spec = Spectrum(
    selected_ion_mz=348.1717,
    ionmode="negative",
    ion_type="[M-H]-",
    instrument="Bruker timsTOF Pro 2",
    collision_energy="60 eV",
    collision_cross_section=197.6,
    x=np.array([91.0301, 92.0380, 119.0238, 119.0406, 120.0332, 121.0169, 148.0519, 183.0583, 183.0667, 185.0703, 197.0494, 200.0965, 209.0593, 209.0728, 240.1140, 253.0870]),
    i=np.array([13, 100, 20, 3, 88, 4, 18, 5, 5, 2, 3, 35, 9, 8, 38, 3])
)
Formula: C21H23N3O2
Smiles: CN(Cc1ccccc1)C(=O)c1ccc(NC(=O)C2(C)C=CCC2)nc1
